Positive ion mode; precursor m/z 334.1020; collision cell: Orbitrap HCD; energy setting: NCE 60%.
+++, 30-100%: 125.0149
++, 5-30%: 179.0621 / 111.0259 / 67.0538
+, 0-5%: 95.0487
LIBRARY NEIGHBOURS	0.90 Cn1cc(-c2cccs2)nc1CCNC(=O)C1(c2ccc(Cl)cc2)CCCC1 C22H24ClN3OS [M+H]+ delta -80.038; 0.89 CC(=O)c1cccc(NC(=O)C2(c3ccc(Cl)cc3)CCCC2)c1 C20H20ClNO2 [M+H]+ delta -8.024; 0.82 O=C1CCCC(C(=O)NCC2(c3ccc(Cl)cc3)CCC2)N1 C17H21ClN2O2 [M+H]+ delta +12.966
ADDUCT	[M+H]+
CANDIDATE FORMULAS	C10H24ClN3O3S2 (-0.1 ppm), C18H20ClNOS (-2.1 ppm), C13H14F3N3O4 (+3.3 ppm), C19H15N3OS (+3.4 ppm), C11H16F5N3OS (+3.9 ppm); 35 CHNOPSFCl formulas within 5 ppm
FORMULA	C18H20ClNOS
FRAGMENTS	179.0621 C11H12Cl+; 125.0149 C7H6Cl+; 111.0259 C6H7S+
SMILES	O=C(NCCc1ccsc1)C1(c2ccc(Cl)cc2)CCCC1
